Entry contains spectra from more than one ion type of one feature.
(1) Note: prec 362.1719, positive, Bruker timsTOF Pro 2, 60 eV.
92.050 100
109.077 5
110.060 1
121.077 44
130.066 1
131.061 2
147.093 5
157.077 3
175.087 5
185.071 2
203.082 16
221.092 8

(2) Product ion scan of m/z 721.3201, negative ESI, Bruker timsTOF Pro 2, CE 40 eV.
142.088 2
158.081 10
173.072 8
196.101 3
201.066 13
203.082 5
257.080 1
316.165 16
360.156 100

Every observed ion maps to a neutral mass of 361.1646 from 362.1719 as [M+H]+; 361.1637 from 721.3201 as [2M-H]-.
Formula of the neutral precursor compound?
C18H23N3O5
Main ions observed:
from the [2M-H]- precursor, 360.156 C18H22N3O5-; 316.165 C17H22N3O3-; 201.066 C11H9N2O2-; 173.072 C10H9N2O-; 158.081 C7H12NO3-
Canonical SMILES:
O=C(O)CN(C(=O)C1CC(=O)N(Cc2ccccn2)C1)C1CCOCC1
Give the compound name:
2-[N-(oxan-4-yl)-1-{5-oxo-1-[(pyridin-2-yl)methyl]pyrrolidin-3-yl}formamido]acetic acid
